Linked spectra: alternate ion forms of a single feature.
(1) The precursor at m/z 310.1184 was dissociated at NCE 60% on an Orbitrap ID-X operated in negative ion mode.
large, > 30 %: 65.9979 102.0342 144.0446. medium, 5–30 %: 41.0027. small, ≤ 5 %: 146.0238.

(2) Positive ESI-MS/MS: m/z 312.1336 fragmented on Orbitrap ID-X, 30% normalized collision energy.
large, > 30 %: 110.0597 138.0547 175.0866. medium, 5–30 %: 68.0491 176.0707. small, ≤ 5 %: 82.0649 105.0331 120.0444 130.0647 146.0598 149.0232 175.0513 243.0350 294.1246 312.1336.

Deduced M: 311.1257 from 310.1184 as [M-H]-; 311.1263 from 312.1336 as [M+H]+.
Question: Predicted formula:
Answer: C17H17N3O3
Question: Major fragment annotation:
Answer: from the [M-H]- precursor, 144.0446 C9H6NO-; 65.9979 C3NO-; 41.0027 C2HO-
Question: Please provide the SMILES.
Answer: Cc1noc(C)c1CC(=O)NCc1cc(-c2ccccc2)on1
